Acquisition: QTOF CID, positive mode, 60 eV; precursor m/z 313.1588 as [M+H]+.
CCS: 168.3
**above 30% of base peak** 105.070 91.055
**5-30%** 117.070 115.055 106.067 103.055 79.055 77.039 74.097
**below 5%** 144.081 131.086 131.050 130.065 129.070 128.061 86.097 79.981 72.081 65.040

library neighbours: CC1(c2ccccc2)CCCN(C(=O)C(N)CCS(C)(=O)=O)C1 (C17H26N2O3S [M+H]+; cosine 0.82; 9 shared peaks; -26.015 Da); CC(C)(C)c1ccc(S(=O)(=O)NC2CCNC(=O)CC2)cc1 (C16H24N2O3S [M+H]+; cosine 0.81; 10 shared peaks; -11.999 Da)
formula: C15H24N2O3S
fragments: 117.070 C9H9+; 115.055 C9H7+; 106.067 C4H12NS+; 105.070 C8H9+; 91.055 C7H7+
diagnostic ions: 91.055 = benzyl/tropylium, 77.039 = phenyl
rdbe: 5
groups: amide; sulfonamide; benzene ring
smiles: CCN(CC)S(=O)(=O)CC(=O)NCCCc1ccccc1
